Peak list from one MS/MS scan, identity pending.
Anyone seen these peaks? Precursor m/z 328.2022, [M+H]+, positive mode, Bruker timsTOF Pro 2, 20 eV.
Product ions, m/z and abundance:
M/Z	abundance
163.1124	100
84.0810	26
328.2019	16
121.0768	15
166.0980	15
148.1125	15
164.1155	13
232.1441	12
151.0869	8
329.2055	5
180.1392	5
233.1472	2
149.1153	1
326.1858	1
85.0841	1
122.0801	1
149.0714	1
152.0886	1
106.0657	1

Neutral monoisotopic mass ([M+H]+): 328.2022 - 1.0073 = 327.1949 Da
formula_candidates=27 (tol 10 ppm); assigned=C19H25N3O2; error=+0.8 ppm; rdbe=9
Product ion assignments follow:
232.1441 C13H18N3O+, loss of C6H8O
166.0980 C8H12N3O+, loss of C11H14O
163.1124 C11H15O+, loss of C8H11N3O
151.0869 C8H11N2O+, loss of C11H15NO
148.1125 C10H14N+, loss of C9H12N2O2
121.0768 C7H9N2+, loss of C12H17NO2
84.0810 C5H10N+, loss of C14H16N2O2; tetrahydropyridinium (piperidine type)
Portions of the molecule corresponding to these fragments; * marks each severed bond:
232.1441 *C1CCCCN1C(=O)C1CCCc2[nH]ncc21
166.0980 *N(*)C(=O)C1CCCc2[nH]ncc21
163.1124 *CCCCC(*)c1ccc(CC)o1
151.0869 *C(=O)C1CCCc2[nH]ncc21
The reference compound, CCc1ccc(C2CCCCN2C(=O)C2CCCc3[nH]ncc32)o1, has the formula C19H25N3O2.
